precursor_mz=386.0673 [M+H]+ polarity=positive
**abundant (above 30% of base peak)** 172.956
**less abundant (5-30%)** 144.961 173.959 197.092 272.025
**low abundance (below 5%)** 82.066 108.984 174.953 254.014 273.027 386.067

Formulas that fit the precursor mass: C16H17Cl2N3O4 (+1.1 ppm), C18H15F4NS2 (+4.7 ppm), C16H12FN7S2 (+5.3 ppm), C11H23Cl2F2N3OS2 (-7.1 ppm), C10H14ClF6N5S (+9.8 ppm); 174 CHNOPSFCl formulas within 10 ppm
Give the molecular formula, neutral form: C16H17Cl2N3O4
Canonical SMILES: COCc1noc(C2(NC(=O)c3ccc(Cl)cc3Cl)CCOCC2)n1
Name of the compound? 2,4-dichloro-N-{4-[3-(methoxymethyl)-1,2,4-oxadiazol-5-yl]oxan-4-yl}benzamide
MS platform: Bruker timsTOF Pro 2
Which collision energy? 20/40/60 eV combined
CCS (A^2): 185.8
